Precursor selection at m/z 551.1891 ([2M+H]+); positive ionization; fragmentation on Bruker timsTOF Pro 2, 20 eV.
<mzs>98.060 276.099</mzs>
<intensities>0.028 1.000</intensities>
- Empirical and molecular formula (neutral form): C13H13N3O4
- Main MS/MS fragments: 276.099 C13H14N3O4+
- Identify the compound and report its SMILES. CN1CC(NC(=O)c2cc(-c3ccco3)on2)CC1=O
